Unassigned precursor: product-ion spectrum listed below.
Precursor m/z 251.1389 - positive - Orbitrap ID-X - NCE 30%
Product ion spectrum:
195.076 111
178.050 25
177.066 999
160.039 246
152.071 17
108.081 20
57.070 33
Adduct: [M+H]+
Formula: C13H18N2O3
Smiles: Cc1ccc(C(=O)O)cc1NC(=O)NC(C)(C)C
